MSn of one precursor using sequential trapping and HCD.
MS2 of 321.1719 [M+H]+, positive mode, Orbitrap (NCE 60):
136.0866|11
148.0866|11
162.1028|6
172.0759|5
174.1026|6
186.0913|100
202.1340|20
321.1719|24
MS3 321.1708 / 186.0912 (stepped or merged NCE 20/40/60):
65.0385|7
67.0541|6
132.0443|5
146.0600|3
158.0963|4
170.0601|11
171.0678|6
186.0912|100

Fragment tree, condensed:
C19H21N4O+, minus C7H9N3 gives C12H12NO+
Q: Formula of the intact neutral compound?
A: C19H20N4O
Q: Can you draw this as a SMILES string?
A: c1ccc2oc(C3CCCN(c4ncnc5c4CCC5)C3)nc2c1
